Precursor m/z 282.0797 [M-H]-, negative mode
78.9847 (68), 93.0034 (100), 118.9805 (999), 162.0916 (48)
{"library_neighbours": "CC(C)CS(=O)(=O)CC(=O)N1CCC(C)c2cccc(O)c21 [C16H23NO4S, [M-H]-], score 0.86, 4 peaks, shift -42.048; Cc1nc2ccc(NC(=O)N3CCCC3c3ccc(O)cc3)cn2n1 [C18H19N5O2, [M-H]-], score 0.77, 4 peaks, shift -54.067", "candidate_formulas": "C14H18FNS2 (+1.8 ppm), C13H17NO4S (-3.0 ppm), C9H19ClN3O3P (+6.1 ppm), C7H15FN5O4P (+8.5 ppm); 29 CHNOPSFCl formulas within 10 ppm", "formula": "C13H17NO4S", "fragments": "162.0916 C10H12NO-; 118.9805 C3H3O3S-; 93.0034 C2H5O2S-; 78.9847 CH3O2S-", "smiles": "CC1CCN(C(=O)CS(C)(=O)=O)c2c(O)cccc21", "instrument": "Bruker timsTOF Pro 2", "collision_energy": "20 eV", "ccs": "160.4"}
